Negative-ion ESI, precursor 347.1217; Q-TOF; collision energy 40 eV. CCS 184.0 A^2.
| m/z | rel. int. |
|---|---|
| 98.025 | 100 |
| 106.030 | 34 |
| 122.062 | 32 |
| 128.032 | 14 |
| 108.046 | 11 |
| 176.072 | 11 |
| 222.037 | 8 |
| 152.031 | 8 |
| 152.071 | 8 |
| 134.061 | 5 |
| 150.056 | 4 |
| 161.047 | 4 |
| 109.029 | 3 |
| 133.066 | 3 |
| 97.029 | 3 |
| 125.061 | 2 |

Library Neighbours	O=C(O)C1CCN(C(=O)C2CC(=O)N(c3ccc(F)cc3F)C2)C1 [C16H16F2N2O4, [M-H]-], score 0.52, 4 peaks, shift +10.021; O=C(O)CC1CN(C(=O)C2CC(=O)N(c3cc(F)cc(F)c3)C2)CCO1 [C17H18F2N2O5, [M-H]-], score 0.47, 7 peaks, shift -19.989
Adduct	[M-H]-
Neutral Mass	348.1285
Candidate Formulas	C19H22FO3P (-0.2 ppm), C18H18F2N2O3 (+1.2 ppm), C13H18F6N2O2 (+5.0 ppm), C12H20F4N2O5 (-5.3 ppm), C26H17F (-7.0 ppm); 84 CHNOPSFCl formulas within 10 ppm
Formula	C18H18F2N2O3
Smiles	N1(c2ccc(F)c(F)c2)CC(C(=O)NC(C#C)C2CCCO2)CC1=O
